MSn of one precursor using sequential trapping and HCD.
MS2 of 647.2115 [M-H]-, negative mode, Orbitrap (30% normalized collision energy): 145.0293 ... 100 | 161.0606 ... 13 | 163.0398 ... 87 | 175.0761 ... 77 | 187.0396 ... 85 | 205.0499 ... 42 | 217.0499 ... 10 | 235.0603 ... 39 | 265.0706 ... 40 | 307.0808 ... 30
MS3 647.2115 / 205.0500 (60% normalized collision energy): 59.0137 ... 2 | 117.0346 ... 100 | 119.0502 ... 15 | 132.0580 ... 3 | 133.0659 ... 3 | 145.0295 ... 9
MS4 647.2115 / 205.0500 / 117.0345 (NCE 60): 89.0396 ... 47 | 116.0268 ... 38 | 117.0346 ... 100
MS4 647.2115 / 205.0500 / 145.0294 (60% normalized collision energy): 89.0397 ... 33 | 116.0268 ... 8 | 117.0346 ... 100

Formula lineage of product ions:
C35H35O12-, minus C24H26O8 gives C11H9O4-, minus C3H4O3 gives C8H5O-
C35H35O12-, minus C24H26O8 gives C11H9O4-, minus C2H4O2 gives C9H5O2-
Which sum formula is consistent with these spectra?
C35H36O12
Can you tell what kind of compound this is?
Phenylpropanoids and polyketides > Cinnamic acids and derivatives > Hydroxycinnamic acids and derivatives
What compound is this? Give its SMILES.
CC1CC(OC2OC(COC(=O)C=Cc3ccc(O)cc3)C(OC(=O)C=Cc3ccc(O)cc3)C(O)C2O)Cc2cc(O)cc(O)c21
Q: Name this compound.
feroxin B
